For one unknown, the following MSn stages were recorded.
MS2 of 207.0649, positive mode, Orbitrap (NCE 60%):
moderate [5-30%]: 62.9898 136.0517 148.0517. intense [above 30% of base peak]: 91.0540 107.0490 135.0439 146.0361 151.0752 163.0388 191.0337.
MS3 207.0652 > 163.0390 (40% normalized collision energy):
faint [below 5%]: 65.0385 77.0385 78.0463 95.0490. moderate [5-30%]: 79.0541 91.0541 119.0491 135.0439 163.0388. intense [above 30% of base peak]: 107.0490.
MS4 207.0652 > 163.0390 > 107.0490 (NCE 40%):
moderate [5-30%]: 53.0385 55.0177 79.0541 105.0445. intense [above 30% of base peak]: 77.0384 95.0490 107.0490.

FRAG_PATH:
C11H11O4+ -(C2H4O)-> C9H7O3+ -(C2O2)-> C7H7O+
Which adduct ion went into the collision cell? [M+H]+. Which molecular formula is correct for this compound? C11H10O4. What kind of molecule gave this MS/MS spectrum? Phenylpropanoids and polyketides > Coumarins and derivatives. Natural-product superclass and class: Shikimates and Phenylpropanoids > Coumarins > Simple coumarins. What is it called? Scoparone. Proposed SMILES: COc1cc2ccc(=O)oc2cc1OC. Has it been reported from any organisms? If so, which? Artemisia capillaris, Artemisia scoparia, among others.
